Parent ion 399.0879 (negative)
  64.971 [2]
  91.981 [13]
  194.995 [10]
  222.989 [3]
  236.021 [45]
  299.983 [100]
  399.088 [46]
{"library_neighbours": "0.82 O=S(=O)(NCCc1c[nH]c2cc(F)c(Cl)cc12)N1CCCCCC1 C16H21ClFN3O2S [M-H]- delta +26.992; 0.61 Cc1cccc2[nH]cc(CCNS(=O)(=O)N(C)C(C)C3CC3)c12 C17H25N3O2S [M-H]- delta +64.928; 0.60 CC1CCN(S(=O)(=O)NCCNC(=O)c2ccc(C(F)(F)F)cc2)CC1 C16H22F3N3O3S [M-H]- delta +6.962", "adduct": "[M-H]-", "neutral_mass": "400.0948", "formula": "C14H20ClF3N4O2S", "fragments": "299.983 C8H6ClF3N3O2S-, 236.021 C8H6ClF3N3-, 91.981 CH2NO2S-", "groups": "sulfonamide, pyridine, trifluoromethyl, aryl chloride", "smiles": "O=S(=O)(NCCNc1ncc(C(F)(F)F)cc1Cl)N1CCCCCC1", "instrument": "Bruker timsTOF Pro 2", "collision_energy": "20 eV", "ccs": "183.1"}
